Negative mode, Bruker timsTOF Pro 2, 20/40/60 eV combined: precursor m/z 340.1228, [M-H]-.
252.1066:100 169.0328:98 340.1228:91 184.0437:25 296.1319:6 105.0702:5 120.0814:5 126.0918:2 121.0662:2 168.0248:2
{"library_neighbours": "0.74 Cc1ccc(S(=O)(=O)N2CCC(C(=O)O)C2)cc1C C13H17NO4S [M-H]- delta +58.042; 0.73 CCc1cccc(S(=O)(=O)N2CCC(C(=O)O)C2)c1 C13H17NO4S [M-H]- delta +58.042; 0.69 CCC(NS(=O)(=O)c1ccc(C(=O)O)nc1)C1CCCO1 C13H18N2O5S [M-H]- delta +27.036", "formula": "C16H23NO5S", "precursor_ion": "C16H22NO5S-", "fragments": "296.1319 C15H22NO3S-; 252.1066 C13H18NO2S-; 184.0437 C8H10NO2S-; 169.0328 C8H9O2S-; 105.0702 C8H9-", "neutral_losses": "CO2 (carbon dioxide) to 296.1319", "smiles": "Cc1cc(S(=O)(=O)N2CCCC(C(C)O)C2)cc(C(=O)O)c1C"}
